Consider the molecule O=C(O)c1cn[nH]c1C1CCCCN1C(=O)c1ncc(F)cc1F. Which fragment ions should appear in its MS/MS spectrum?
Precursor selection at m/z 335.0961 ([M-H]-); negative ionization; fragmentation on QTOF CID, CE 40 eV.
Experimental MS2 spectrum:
Major: 202.0426 | Moderate: 271.1004 [C14H12FN4O-] / 243.0939 / 174.0470 / 243.1048 [C13H12FN4-] / 187.0319 / 215.0498 / 114.0165 [C5H2F2N-] / 253.0914 [C11H11F2N4O-] / 176.0833 [C9H10N3O-] / 74.0039 [C5N-] / 174.0364 [C10H5FNO-]
CCS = 242.8
